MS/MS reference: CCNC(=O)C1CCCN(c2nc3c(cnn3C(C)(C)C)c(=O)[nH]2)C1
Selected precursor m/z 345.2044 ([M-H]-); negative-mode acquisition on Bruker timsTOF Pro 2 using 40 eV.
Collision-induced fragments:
[126.092,7] C7H12NO-; [133.015,4] C5HN4O-; [149.034,8]; [150.042,24] C5H4N5O-; [162.041,2] C6H4N5O-; [176.058,2] C7H6N5O-; [206.105,100] C9H12N5O-; [218.104,14] C10H12N5O-; [232.121,5] C11H14N5O-; [272.152,2] C14H18N5O-; [345.204,7] C17H25N6O2-.
Collision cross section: 185.8
